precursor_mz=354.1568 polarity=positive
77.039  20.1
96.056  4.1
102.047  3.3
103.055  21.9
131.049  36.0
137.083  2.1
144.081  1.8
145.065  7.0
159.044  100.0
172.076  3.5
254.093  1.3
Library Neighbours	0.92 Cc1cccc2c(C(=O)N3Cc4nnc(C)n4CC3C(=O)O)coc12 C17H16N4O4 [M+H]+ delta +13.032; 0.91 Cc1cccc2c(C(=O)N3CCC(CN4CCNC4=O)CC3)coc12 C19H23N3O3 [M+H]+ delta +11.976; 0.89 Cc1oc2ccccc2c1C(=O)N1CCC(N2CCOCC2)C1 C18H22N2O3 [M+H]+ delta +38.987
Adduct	[M+H]+
Candidate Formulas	C11H25ClN7O2P (-0.2 ppm), C18H19N5O3 (+2.1 ppm), C15H23ClF3N3O (+3.8 ppm), C14H23F3N3O2P (+4.3 ppm), C15H20F5N3O (-8.9 ppm); 50 CHNOPSFCl formulas within 10 ppm
Formula	C18H19N5O3
Diagnostic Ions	77.039 = phenyl
Smiles	CNC(=O)C1Cn2c(C)nnc2CN1C(=O)c1coc2c(C)cccc12
Instrument	Bruker timsTOF Pro 2
Collision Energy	60 eV
Ccs	185.9
